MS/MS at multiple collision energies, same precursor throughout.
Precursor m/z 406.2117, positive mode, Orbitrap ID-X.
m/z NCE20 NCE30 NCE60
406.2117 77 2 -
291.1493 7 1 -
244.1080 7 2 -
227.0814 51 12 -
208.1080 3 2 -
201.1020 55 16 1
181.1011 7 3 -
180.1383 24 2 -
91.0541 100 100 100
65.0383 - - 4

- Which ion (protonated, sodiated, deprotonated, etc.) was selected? [M+H]+
- Candidate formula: C24H27N3O3
- What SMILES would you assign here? CC(C)(COCc1ccccc1)NC(=O)Nc1ccc(=O)n(Cc2ccccc2)c1
